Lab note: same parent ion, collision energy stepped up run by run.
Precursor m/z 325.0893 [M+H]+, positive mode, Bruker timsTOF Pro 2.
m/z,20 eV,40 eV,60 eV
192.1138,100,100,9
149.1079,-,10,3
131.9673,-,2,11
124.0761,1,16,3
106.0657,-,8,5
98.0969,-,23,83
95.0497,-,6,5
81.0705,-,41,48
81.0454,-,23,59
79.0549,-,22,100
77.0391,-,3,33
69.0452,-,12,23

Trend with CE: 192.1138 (C10H14N3O+) dominant early, 79.0549 (C6H7+) dominant late.
formula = C14H17ClN4OS
smiles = O=C(Nc1ccsc1Cl)N1CCC(Cn2cccn2)CC1
name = N-(2-chlorothiophen-3-yl)-4-[(1H-pyrazol-1-yl)methyl]piperidine-1-carboxamide
